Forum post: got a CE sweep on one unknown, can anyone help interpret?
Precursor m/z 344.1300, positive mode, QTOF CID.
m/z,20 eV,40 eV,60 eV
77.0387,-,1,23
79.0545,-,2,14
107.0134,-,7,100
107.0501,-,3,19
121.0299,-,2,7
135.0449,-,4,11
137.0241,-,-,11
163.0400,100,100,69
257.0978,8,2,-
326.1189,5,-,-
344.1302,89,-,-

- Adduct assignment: [M+H]+
- For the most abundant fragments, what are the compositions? 79.0545 C6H7+; 77.0387 C6H5+
- Chemical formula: C19H18FNO4
- Assigned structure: O1CCOc2c1cccc2C(=O)N1CCOC(c2cccc(F)c2)C1
